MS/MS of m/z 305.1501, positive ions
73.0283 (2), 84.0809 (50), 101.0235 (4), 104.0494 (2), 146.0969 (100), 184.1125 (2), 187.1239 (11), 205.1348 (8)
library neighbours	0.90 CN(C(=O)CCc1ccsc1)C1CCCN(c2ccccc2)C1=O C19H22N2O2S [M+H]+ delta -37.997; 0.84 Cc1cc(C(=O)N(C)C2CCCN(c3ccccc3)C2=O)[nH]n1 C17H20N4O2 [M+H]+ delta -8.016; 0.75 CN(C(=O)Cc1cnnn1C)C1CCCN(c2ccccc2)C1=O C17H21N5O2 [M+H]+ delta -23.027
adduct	[M+H]+
formula	C16H20N2O4
fragments	205.1348 C12H17N2O+, 187.1239 C12H15N2+, 146.0969 C10H12N+, 101.0235 C4H5O3+, 84.0809 C5H10N+
diagnostic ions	84.0809 = tetrahydropyridinium (piperidine type)
rdbe	8
groups	carboxylic acid; amide; lactam; benzene ring
smiles	CN(C(=O)CCC(=O)O)C1CCCN(c2ccccc2)C1=O
instrument	Bruker timsTOF Pro 2
collision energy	40 eV
ccs	164.8
